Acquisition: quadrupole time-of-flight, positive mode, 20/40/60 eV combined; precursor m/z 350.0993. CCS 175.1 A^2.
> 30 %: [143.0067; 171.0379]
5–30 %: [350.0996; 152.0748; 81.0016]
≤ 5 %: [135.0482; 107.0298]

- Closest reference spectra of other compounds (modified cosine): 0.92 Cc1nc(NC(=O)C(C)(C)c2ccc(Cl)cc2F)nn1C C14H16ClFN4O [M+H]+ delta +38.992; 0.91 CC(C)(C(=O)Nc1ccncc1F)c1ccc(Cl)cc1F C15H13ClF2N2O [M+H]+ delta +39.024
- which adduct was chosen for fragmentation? [M+H]+
- Which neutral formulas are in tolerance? C11H22F2NO5PS (-1.2 ppm), C15H21ClFNO3S (+1.6 ppm), C12H25ClFNO3S2 (-8.1 ppm), C13H20ClF4NOS (+8.6 ppm); 97 CHNOPSFCl formulas within 10 ppm
- Best-fit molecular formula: C15H21ClFNO3S
- Present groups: amide; sulfone; benzene ring; aryl fluoride; aryl chloride
- Structure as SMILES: CC(C)(C(=O)NC(C)CCS(C)(=O)=O)c1ccc(Cl)cc1F
